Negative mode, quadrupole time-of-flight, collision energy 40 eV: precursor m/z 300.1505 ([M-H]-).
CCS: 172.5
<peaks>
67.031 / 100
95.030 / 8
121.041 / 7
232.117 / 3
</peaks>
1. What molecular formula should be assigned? C17H20FN3O
2. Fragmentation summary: 121.041 C6H5N2O-; 95.030 C6H4F-
3. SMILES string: O=C(CCn1cccn1)NC(c1ccc(F)cc1)C1CCC1
